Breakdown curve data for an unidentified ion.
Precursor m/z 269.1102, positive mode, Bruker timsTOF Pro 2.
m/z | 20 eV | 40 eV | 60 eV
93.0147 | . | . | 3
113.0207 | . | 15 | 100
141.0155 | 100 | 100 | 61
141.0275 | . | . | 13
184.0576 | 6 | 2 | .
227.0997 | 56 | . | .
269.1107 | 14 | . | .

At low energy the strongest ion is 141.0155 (C7H3F2O+), but at high energy 113.0207 (C6H3F2+) outgrows it.
1. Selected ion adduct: [M+H]+
2. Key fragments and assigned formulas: 227.0997 C11H13F2N2O+, 141.0155 C7H3F2O+, 113.0207 C6H3F2+
3. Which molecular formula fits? C13H14F2N2O2
4. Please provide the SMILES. CC(=O)N1CCN(C(=O)c2ccc(F)cc2F)CC1
5. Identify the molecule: 1-[4-(2,4-difluorobenzoyl)piperazin-1-yl]ethan-1-one
